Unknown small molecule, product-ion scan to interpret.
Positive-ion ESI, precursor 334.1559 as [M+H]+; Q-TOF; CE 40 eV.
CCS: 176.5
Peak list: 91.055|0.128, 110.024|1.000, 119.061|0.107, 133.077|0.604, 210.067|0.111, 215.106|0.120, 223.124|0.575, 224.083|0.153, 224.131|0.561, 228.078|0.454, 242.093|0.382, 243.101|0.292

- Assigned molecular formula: C20H19N3O2
- What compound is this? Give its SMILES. C(c1ccccc1)N1CCN(C(=O)c2ncoc2C)c2ccccc21
